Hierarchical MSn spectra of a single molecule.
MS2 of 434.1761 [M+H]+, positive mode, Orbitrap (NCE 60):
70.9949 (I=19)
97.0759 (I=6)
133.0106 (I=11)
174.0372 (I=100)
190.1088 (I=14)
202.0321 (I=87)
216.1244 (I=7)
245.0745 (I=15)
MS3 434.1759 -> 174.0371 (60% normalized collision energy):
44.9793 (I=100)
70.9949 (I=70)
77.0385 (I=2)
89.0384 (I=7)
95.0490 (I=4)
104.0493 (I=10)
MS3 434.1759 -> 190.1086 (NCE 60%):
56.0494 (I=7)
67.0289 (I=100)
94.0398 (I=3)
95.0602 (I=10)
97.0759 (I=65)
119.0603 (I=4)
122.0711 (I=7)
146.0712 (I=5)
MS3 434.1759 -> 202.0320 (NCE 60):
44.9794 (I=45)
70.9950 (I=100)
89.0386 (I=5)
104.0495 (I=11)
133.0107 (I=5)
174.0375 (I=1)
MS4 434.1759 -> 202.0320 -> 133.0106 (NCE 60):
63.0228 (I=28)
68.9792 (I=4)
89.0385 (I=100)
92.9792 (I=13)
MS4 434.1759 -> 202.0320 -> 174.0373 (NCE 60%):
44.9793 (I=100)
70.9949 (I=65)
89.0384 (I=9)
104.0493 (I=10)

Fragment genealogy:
C22H24N7OS+ -(C12H16N6O)-> C10H8NS+
C22H24N7OS+ -(C13H12N2OS)-> C9H12N5+
C22H24N7OS+ -(C11H16N6)-> C11H8NOS+ -(CO)-> C10H8NS+
formula	C22H23N7OS
smiles	Cc1cc(C)n(-c2cc(NCCNC(=O)c3sc(-c4ccccc4)nc3C)ncn2)n1
